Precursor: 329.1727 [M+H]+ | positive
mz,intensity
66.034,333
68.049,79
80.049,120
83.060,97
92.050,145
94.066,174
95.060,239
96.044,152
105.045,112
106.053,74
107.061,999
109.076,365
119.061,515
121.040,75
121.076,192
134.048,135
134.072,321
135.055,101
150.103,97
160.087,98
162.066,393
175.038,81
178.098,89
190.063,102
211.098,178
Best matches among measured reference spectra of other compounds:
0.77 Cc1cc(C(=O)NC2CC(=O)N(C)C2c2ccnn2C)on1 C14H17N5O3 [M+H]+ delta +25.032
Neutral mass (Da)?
328.1648
Possible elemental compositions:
C16H20N6O2 (+2.0 ppm), C9H25FN8S2 (+8.1 ppm), C9H25N6O5P (+9.2 ppm); 45 CHNOPSFCl formulas within 10 ppm
Proposed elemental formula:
C16H20N6O2
Give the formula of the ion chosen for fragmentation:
C16H21N6O2+
Key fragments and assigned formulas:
162.066 C8H8N3O+, 119.061 C7H7N2+, 109.076 C6H9N2+, 107.061 C6H7N2+, 66.034 C4H4N+
Report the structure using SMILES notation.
c1cc(C2C(NC(=O)c3cc(C)nc(C)n3)CC(=O)N2C)n(C)n1
MS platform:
Bruker timsTOF Pro 2
Collision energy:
60 eV
CCS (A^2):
187.5
